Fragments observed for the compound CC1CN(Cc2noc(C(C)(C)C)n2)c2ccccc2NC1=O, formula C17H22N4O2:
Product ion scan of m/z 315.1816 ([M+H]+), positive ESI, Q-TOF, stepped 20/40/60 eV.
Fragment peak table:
MINOR (≤ 5 %): 132.069 [C8H8N2+]	158.072 [C9H8N3+]	259.156 [C14H19N4O+] | MODERATE (5–30 %): 92.050 [C6H6N+]	118.053 [C7H6N2+]	119.061 [C7H7N2+] | MAJOR (> 30 %): 133.077 [C8H9N2+]	189.103 [C11H13N2O+]
CCS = 176.0
